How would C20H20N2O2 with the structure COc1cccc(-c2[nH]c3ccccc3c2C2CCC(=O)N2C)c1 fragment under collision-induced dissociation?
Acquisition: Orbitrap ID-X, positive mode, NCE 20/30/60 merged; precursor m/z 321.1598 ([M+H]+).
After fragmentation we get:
Tall, 30-100%: m/z 290.1174 [C19H16NO2+]	262.1222 [C18H16NO+]	321.1599 [C20H21N2O2+]
Medium, 5-30%: m/z 247.0990 [C17H13NO+]	248.1066 [C17H14NO+]	204.0809 [C15H10N+]	232.0759 [C16H10NO+]	233.0835 [C16H11NO+]	230.0965 [C17H12N+]	234.0912 [C16H12NO+]	217.0886 [C16H11N+]	205.0886 [C15H11N+]	231.1043 [C17H13N+]	154.0651 [C11H8N+]	123.0240
